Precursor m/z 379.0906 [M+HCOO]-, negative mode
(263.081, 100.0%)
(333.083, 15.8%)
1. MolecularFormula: C17H13F3N2O2
2. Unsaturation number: 11
3. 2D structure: N#Cc1cccc(C(=O)NCC(O)(c2ccccc2)C(F)(F)F)c1
4. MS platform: Orbitrap ID-X
5. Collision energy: 20% (normalized)
